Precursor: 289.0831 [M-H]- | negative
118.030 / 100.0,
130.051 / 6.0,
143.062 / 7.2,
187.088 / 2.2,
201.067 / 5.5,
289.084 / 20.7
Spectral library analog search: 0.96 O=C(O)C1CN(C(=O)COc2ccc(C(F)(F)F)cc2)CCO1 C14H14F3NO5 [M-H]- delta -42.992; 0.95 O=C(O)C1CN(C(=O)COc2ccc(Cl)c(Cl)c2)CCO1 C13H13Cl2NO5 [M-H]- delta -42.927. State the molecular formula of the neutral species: C14H14N2O5. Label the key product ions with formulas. 143.062 C9H7N2-; 130.051 C5H8NO3-; 118.030 C7H4NO-. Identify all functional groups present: carboxylic acid; amide; nitrile; benzene ring; morpholine. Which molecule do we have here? 4-[2-(4-cyanophenoxy)acetyl]morpholine-2-carboxylic acid. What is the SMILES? N#Cc1ccc(OCC(=O)N2CCOC(C(=O)O)C2)cc1. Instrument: Bruker timsTOF Pro 2. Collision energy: 20 eV. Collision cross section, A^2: 164.1.
